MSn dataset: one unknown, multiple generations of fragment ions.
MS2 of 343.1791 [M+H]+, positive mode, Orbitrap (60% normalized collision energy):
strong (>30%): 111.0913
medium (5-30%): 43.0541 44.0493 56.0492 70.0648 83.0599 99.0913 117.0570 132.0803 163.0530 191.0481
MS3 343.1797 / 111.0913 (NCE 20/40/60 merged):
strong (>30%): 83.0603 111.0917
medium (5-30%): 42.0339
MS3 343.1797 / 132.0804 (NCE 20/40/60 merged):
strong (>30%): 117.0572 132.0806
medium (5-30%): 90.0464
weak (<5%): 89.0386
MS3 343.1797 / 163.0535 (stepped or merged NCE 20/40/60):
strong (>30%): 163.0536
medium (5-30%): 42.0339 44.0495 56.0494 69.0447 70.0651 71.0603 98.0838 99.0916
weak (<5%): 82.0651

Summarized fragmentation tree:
C15H27N4O3S+, minus C9H16N2O3S gives C6H11N2+
C15H27N4O3S+, minus C10H16N2O gives C5H11N2O2S+
Give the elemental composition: C15H26N4O3S. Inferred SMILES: C(C)n1cc(S(=O)(=O)N2CCCN(C(=O)C(C)C)CC2)nc1C.
